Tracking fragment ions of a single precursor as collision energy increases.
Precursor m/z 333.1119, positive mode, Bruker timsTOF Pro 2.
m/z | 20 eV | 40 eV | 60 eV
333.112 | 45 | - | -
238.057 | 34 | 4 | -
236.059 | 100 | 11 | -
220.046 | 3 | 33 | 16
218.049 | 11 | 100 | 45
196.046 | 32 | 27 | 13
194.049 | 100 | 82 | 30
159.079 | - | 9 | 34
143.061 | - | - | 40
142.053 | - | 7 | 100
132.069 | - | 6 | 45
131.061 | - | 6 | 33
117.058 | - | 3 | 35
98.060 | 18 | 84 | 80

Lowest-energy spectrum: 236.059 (C11H11ClN3O+) on top. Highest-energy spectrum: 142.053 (C9H6N2+) on top.
Precursor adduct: [M+H]+
Fragmentation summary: 236.059 C11H11ClN3O+; 218.049 C11H9ClN3+; 194.049 C9H9ClN3+; 143.061 C9H7N2+; 142.053 C9H6N2+; 98.060 C5H8NO+
Which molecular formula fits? C16H17ClN4O2
Compound: N-[1-(2-chlorophenyl)-1H-pyrazol-3-yl]-2-(6-oxopiperidin-2-yl)acetamide
Putative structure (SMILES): c1cn(-c2ccccc2Cl)nc1NC(=O)CC1CCCC(=O)N1
